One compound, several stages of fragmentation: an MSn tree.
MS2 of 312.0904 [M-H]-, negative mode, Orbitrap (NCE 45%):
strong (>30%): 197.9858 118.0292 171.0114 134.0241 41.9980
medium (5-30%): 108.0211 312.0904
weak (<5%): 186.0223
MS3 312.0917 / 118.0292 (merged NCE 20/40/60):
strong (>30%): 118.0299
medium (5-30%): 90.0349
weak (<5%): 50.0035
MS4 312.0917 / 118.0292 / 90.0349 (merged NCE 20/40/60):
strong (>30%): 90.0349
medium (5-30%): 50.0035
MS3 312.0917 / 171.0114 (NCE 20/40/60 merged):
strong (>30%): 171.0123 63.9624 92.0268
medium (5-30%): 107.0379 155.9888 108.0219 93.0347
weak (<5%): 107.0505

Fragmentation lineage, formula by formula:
C14H18NO5S-, minus C7H11NO2 gives C7H7O3S-
Formula: C14H19NO5S
Smiles: COc1ccc(S(=O)(=O)NC(=O)C(C)OCC2CC2)cc1
